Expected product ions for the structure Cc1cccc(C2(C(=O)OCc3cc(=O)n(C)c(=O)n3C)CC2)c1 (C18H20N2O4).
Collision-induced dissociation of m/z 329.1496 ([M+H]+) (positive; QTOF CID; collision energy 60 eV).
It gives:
91.055 : 999
115.055 : 577
116.063 : 653
125.072 : 704
127.055 : 75
128.063 : 284
129.070 : 318
131.086 : 360
142.078 : 88
143.086 : 110
171.077 : 121
182.098 : 85
Collision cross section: 173.4
